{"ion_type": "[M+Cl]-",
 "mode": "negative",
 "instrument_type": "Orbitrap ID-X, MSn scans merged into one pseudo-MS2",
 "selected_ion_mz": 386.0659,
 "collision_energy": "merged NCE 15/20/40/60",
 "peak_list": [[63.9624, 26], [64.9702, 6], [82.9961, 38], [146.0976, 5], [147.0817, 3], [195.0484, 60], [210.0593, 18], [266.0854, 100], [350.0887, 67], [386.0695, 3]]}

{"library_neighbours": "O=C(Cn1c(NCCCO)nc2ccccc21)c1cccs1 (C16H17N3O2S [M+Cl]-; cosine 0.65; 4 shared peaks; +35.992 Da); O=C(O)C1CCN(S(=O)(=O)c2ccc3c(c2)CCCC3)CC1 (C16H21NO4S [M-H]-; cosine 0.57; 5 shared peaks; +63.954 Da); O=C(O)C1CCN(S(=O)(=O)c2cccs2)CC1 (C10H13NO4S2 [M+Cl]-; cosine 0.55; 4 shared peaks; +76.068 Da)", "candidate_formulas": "C9H14F5N5O4 (-0.3 ppm), C17H21NO3S2 (+0.6 ppm), C12H22ClN5OS2 (+3.0 ppm), C16H17NO8 (+3.1 ppm), C13H20F2N3O2PS (-4.8 ppm); 46 CHNOPSFCl formulas within 5 ppm", "formula": "C17H21NO3S2", "smiles": "CC(O)(CNS(=O)(=O)c1ccc2c(c1)CCCC2)c1cccs1"}
